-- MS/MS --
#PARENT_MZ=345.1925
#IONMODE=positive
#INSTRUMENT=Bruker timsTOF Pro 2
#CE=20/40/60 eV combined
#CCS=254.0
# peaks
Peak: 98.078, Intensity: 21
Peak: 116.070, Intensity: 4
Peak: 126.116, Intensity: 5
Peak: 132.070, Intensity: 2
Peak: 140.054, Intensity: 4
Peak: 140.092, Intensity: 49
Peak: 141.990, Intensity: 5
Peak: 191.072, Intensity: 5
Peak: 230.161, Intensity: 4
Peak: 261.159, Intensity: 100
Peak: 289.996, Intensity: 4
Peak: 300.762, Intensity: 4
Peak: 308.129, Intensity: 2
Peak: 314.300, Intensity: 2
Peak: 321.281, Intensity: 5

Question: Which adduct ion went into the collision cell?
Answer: [M+H]+
Question: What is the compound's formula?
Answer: C18H24N4O3
Question: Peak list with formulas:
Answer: 261.159 C15H21N2O2+; 140.092 C7H12N2O+; 116.070 C5H10NO2+
Question: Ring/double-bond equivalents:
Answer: 9
Question: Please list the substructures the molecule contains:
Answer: amide; tertiary amine; benzene ring; piperazine
Question: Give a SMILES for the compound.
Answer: Cc1noc(C2CN(C(=O)COc3ccc(C)c(C)c3)CCN2C)n1
Question: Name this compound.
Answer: 2-(3,4-dimethylphenoxy)-1-[4-methyl-3-(3-methyl-1,2,4-oxadiazol-5-yl)piperazin-1-yl]ethan-1-one
